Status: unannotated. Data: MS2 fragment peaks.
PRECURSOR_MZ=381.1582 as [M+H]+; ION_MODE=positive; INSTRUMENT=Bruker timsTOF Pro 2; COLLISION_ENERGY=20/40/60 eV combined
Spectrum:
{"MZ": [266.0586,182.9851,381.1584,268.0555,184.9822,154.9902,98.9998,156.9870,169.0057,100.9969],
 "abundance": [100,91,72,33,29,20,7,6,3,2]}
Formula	C19H25ClN2O4
Smiles	CC1CN(CC2CCCN2C(=O)c2cc(Cl)c3c(c2)OCO3)CC(C)O1
Name	4-{[1-(7-chloro-1,3-dioxaindane-5-carbonyl)pyrrolidin-2-yl]methyl}-2,6-dimethylmorpholine
